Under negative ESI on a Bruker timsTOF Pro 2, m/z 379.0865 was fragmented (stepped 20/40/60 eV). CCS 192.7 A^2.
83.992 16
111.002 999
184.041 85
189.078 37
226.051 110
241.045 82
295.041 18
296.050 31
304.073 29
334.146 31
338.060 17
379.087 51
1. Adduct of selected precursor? [M-H]-
2. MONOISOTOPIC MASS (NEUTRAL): 380.0943
3. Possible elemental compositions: C19H16N4O3S (-1.4 ppm), C20H22Cl2O3 (-2.2 ppm), C18H21Cl2F3O (+4.3 ppm), C17H15F3N4OS (+5.0 ppm); 165 CHNOPSFCl formulas within 10 ppm
4. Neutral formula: C19H16N4O3S
5. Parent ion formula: C19H15N4O3S-
6. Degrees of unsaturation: 14
7. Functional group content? amide; thioether; benzene ring; furan; pyrimidine
8. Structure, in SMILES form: c1cnc(SCc2c(C(=O)Nc3c(C)noc3C)oc3ccccc23)nc1
9. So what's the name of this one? N-(3,5-dimethyl-1,2-oxazol-4-yl)-3-[(pyrimidin-2-ylsulfanyl)methyl]-1-benzofuran-2-carboxamide
